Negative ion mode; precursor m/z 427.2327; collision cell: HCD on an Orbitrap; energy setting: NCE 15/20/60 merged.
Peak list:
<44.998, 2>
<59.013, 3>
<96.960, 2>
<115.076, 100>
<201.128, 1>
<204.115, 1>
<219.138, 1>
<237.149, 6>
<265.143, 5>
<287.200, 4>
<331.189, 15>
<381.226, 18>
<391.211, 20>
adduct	[M+HCOO]-
neutral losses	CH2O2 (formic acid from the adduct) to 381.226
formula	C21H34O6
smiles	CCCCCC(=O)OC1C=C2COC(O)C2(O)C2(C)C(O)CCC(C)(C)C12
